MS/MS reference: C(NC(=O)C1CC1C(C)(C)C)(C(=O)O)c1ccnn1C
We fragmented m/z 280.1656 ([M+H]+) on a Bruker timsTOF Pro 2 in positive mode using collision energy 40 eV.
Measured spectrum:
83.0600:97 95.0606:999 110.0705:94 138.0667:27
